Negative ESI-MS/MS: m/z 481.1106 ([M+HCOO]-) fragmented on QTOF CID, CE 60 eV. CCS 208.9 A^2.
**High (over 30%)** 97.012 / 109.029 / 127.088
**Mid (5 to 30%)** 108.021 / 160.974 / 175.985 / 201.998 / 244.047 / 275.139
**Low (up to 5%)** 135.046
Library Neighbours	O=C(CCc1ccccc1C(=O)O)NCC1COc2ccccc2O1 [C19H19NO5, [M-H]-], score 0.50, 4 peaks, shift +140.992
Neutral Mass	436.1127
Candidate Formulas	C21H14F6N4 (+0.3 ppm), C20H24N2O5S2 (-0.6 ppm), C18H15F3N6O4 (+3.9 ppm), C21H22FO7P (+8.4 ppm), C15H15F2N10O2P (+8.9 ppm); 282 CHNOPSFCl formulas within 10 ppm
Formula	C20H24N2O5S2
Fragments	275.139 C15H19N2O3-; 244.047 C10H14NO2S2-; 175.985 C5H6NO2S2-; 160.974 C5H5O2S2-; 127.088 C6H11N2O-; 109.029 C6H5O2-; 108.021 C6H4O2-; 97.012 C5H5S-
Groups	amide; sulfonamide; benzene ring; piperidine; thiophene
Smiles	Cc1ccc(S(=O)(=O)N2CCCC(C(=O)NCC3COc4ccccc4O3)C2)s1
